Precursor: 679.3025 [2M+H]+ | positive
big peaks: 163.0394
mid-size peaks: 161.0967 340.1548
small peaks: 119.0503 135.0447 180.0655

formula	C20H21NO4
fragments	340.1548 C20H22NO4+, 163.0394 C9H7O3+, 161.0967 C11H13O+
smiles	COc1cccc(C2CCCN2C(=O)c2cccc(CC(=O)O)c2)c1
instrument	Bruker timsTOF Pro 2
collision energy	60 eV
ccs	247.1
